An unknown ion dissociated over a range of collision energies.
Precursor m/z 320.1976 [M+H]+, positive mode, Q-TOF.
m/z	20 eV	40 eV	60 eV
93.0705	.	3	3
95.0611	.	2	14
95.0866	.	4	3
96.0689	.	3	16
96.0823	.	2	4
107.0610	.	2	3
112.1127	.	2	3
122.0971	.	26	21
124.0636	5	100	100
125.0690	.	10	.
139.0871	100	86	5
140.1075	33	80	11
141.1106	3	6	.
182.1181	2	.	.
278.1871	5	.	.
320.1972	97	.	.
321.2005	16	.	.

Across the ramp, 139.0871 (C7H11N2O+) is the base peak at the low end and 124.0636 (C6H8N2O+) at the high end.
{"fragments": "140.1075 C8H14NO+; 139.0871 C7H11N2O+; 124.0636 C6H8N2O+; 122.0971 C8H12N+; 96.0689 C5H8N2+; 95.0611 C5H7N2+", "formula": "C17H25N3O3", "smiles": "COc1ncc(C)cc1NC(=O)CCC1CCN(C(C)=O)CC1"}
